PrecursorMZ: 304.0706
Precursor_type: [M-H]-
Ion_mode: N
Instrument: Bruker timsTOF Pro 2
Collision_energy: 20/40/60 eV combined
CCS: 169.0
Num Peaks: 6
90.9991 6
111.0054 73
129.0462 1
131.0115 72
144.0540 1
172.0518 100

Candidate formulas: C9H18ClF2N3O2S (+0.8 ppm), C15H10F3N3O (+0.9 ppm), C11H17FN3O2PS (+5.1 ppm), C8H21FN3O2PS2 (-5.9 ppm), C12H19NO4S2 (+7.6 ppm); 54 CHNOPSFCl formulas within 10 ppm. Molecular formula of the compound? C15H10F3N3O. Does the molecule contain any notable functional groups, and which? amide; benzene ring; pyrazole; aryl fluoride. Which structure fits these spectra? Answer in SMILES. c1c(NC(=O)c2c(F)ccc(F)c2F)cc2[nH]ncc2c1C.
